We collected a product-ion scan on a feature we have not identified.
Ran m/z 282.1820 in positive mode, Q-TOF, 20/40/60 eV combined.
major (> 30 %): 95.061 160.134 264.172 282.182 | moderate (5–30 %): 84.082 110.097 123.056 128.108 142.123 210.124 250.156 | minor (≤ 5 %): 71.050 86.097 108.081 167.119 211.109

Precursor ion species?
[M+H]+
What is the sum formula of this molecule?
C14H23N3O3
Proposed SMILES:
COCC1CN(C(=O)Cc2ccn(C)n2)CC(C)(C)O1
Putative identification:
1-[6-(methoxymethyl)-2,2-dimethylmorpholin-4-yl]-2-(1-methyl-1H-pyrazol-3-yl)ethan-1-one
